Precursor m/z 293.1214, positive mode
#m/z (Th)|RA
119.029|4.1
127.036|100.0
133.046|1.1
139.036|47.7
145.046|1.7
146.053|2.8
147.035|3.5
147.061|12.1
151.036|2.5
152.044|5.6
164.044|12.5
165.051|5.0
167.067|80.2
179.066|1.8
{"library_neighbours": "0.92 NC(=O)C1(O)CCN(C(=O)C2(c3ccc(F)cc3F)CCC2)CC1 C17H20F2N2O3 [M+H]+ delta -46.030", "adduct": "[M+H]+", "formula": "C14H14F2N4O", "smiles": "O=C(Cn1ccnn1)NCC1(c2ccc(F)cc2F)CC1", "instrument": "Bruker timsTOF Pro 2", "collision_energy": "40 eV", "ccs": "168.0"}
